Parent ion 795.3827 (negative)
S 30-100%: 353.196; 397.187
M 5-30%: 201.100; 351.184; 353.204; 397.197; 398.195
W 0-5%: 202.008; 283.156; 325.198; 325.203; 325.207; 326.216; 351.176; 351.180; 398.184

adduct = [2M-H]-
neutral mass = 398.1954
formula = C21H26N4O4
precursor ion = C42H51N8O8-
fragments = 351.184 C20H23N4O2-
groups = carboxylic acid, amide, benzene ring, piperidine, pyrazole
smiles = Cc1nn(C(C)C)cc1C(=O)Nc1cccc(C(=O)N2CCCCC2C(=O)O)c1
name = 1-{3-[3-methyl-1-(propan-2-yl)-1H-pyrazole-4-amido]benzoyl}piperidine-2-carboxylic acid
instrument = Bruker timsTOF Pro 2
collision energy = 60 eV
ccs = 273.9
